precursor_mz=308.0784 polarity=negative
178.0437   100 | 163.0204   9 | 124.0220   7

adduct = [M-H]-
formula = C13H13F2N5S
smiles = Cc1sc2ncnc(NCc3nccn3C(F)F)c2c1C
instrument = Orbitrap ID-X
collision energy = NCE 60%
